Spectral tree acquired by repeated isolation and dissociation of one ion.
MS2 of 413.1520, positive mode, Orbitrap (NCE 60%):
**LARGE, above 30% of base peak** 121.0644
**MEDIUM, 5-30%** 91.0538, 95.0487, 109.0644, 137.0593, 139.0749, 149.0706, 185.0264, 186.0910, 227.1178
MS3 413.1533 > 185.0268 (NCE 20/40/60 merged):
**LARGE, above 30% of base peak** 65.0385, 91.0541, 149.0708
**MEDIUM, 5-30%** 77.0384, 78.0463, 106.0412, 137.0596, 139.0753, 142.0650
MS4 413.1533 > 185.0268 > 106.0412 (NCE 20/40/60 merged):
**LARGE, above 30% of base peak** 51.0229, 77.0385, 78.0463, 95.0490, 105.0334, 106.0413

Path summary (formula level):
C22H25N2O4S+ -(C14H16N2O)-> C8H9O3S+ -(CH3O2S)-> C7H6O+
{"adduct": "[M+H]+", "formula": "C22H24N2O4S", "smiles": "COc1ccc(C2c3cccn3CCN2S(=O)(=O)c2ccc(OC)c(C)c2)cc1", "name": "2-(4-methoxy-3-methylbenzenesulfonyl)-1-(4-methoxyphenyl)-1H,2H,3H,4H-pyrrolo[1,2-a]pyrazine"}
